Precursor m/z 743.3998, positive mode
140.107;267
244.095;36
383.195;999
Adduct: [2M+Na]+
Neutral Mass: 360.2049
Formula: C20H28N2O4
Fragments: 383.195 C20H28N2NaO4+, 244.095 C12H15NNaO3+, 140.107 C8H14NO+
Name: 2-(2-oxoazepan-1-yl)ethyl 3-(2,2-dimethylpropanamido)benzoate
Smiles: CC(C)(C)C(=O)Nc1cccc(C(=O)OCCN2CCCCCC2=O)c1
Instrument: Bruker timsTOF Pro 2
Collision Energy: 40 eV
Ccs: 262.4
